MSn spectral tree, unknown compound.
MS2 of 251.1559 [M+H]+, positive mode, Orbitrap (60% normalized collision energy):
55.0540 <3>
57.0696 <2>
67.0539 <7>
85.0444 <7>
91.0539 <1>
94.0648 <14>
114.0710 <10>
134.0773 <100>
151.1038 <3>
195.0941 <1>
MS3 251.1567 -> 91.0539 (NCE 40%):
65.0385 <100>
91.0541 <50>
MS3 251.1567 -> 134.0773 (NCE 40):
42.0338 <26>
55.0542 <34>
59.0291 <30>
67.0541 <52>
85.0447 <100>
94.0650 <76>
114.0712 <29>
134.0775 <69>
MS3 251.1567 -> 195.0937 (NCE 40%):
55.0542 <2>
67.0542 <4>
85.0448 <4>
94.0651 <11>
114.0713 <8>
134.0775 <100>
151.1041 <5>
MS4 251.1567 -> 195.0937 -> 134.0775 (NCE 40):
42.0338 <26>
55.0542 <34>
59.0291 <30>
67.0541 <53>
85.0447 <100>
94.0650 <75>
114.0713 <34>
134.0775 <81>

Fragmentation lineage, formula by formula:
C11H21F2N2O2+ -(C5H11NO2)-> C6H10F2N+
C11H21F2N2O2+ -(C4H8)-> C7H13F2N2O2+ -(CH3NO2)-> C6H10F2N+
Q: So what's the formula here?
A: C11H20F2N2O2
Q: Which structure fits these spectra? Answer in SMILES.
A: CC(C)(C)OC(=O)NCC1CCC(F)(F)CN1
